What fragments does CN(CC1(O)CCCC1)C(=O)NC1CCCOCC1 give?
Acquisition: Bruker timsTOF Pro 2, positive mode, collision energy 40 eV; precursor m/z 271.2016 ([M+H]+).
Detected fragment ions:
Abundant [30-100%]: [79.0544 [C6H7+]	81.0700 [C6H9+]	112.1124 [C7H14N+]]
Less abundant [5-30%]: [77.0387	110.0967 [C7H12N+]	138.0916 [C8H12NO+]]
Low abundance [0-5%]: [97.0651 [C6H9O+]	130.1230 [C7H16NO+]]
CCS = 164.4
